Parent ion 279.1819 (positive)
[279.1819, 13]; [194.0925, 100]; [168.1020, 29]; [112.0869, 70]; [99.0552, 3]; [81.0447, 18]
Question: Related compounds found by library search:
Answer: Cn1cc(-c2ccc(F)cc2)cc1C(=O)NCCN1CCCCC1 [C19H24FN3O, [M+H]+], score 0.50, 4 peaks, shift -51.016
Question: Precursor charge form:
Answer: [M+H]+
Question: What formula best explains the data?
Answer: C14H22N4O2
Question: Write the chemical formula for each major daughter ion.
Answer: 194.0925 C9H12N3O2+; 168.1020 C9H14NO2+; 112.0869 C5H10N3+; 99.0552 C4H7N2O+; 81.0447 C4H5N2+
Question: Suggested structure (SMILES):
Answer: CN(Cc1ccn[nH]1)C(=O)CCC(=O)NC1CCCC1
Question: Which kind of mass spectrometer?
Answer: Orbitrap ID-X
Question: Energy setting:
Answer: NCE 15%
